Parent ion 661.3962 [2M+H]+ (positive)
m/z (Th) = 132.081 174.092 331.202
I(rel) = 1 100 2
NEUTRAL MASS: 330.1943
FORMULA: C19H26N2O3
SMILES: CC(NC(=O)COC1CCCCC1)c1ccc2c(c1)CCC(=O)N2
INSTRUMENT: Bruker timsTOF Pro 2
COLLISION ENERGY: 60 eV
CCS: 268.8
